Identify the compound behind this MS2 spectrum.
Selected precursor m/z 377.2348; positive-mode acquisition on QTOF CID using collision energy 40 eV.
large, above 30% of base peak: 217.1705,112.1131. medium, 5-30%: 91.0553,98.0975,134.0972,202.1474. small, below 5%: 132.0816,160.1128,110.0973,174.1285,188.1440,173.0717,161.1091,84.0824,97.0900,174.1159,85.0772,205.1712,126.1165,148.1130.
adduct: [M+H]+
formula: C23H28N4O
smiles: CC1(C)CN(CCc2nc3ccccc3c(=O)[nH]2)CCN1Cc1ccccc1
